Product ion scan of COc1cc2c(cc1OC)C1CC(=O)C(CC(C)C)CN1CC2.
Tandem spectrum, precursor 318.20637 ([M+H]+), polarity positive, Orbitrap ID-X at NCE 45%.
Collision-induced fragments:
[191.10668,100]
[165.09110,76]
[220.13330,55]
[206.11767,52]
[160.08831,33]
[177.09124,31]
[192.10204,26]
[176.08343,21]
[150.06756,20]
[205.10997,17]
[190.08651,16]
[318.20645,13]
